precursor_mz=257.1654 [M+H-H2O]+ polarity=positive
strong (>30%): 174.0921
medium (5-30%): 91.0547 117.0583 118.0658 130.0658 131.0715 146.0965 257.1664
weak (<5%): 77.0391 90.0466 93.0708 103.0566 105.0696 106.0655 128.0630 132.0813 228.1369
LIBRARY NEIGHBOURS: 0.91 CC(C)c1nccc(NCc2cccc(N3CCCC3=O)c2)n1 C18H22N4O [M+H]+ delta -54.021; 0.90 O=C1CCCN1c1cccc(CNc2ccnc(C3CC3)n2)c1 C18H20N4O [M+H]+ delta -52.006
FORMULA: C16H22N2O2
FRAGMENTS: 174.0921 C11H12NO+, 146.0965 C10H12N+, 91.0547 C7H7+
RDBE: 7
SMILES: O=C1CCCN1c1cccc(CNCC2(O)CCC2)c1
INSTRUMENT: Bruker timsTOF Pro 2
COLLISION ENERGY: 20/40/60 eV combined
CCS: 162.5
